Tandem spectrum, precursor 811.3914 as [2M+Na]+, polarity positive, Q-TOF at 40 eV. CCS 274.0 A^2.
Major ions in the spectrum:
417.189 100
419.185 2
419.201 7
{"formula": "C22H26N4O3", "rdbe": "12"}
